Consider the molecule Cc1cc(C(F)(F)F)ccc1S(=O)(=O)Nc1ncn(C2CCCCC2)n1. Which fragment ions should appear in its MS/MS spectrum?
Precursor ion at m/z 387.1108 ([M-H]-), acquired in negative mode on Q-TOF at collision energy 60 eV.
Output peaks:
INTENSE (> 30 %): 159.0430 [C8H6F3-] | MODERATE (5–30 %): 175.0379	204.9943 [C8H4F3OS-]	223.0058 [C8H6F3O2S-]	289.0024 [C9H4F3N4O2S-] | FAINT (≤ 5 %): 155.0315	176.9989 [C7H4F3S-]	237.0400
